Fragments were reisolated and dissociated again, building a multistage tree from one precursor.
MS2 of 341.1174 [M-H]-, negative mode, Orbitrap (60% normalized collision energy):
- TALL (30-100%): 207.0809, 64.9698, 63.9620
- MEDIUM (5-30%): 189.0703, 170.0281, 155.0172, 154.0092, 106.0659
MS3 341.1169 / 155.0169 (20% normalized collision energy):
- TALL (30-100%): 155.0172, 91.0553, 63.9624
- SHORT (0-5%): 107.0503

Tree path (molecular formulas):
C15H21N2O5S-, minus C8H14N2O3 gives C7H7O2S-
- Which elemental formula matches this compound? C15H22N2O5S
- Any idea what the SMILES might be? Cc1cc(C(=O)O)ccc1S(=O)(=O)NCCN1CCCOCC1
